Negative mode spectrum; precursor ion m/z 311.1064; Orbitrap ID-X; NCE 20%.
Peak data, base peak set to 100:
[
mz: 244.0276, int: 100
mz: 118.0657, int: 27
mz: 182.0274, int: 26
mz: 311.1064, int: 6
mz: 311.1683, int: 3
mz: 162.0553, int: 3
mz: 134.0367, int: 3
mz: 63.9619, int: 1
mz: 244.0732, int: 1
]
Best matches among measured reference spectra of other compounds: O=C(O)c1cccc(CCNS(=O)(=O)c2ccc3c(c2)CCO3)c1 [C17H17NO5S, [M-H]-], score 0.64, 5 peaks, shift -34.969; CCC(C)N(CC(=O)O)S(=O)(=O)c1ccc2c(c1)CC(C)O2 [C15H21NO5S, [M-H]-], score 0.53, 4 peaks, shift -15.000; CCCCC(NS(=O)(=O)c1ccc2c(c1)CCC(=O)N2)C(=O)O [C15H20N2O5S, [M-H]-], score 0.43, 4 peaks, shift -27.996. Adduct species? [M-H]-. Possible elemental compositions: C15H13FN6O (+0.6 ppm), C12H22F2N2OS2 (-1.6 ppm), C14H20N2O4S (-2.2 ppm), C16H21ClO4 (+2.7 ppm); 26 CHNOPSFCl formulas within 5 ppm. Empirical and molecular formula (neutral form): C14H20N2O4S. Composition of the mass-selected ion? C14H19N2O4S-. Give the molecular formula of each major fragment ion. 182.0274 C8H8NO2S-, 118.0657 C8H8N-. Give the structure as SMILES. C1CCCCN1S(=O)(=O)NCCc1cccc(C(=O)O)c1.
